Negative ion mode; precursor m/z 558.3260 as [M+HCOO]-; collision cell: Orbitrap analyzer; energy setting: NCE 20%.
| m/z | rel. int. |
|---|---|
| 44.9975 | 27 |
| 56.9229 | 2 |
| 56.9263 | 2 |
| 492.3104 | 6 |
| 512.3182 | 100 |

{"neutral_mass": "513.3279", "precursor_ion": "C30H42F2N5O3-", "fragments": "512.3182 C29H40F2N5O-", "neutral_losses": "CH2O2 (formic acid from the adduct) to 512.3182", "formula": "C29H41F2N5O", "rdbe": "11", "class": "Alkaloids and derivatives > Tropane alkaloids", "groups": "amide, tertiary amine, benzene ring, piperidine, pyrrolidine", "smiles": "Cc1nnc(C(C)C)n1C1CC2CCC(C1)N2CCC(NC(=O)C1CCC(F)(F)CC1)c1ccccc1", "name": "Maraviroc"}
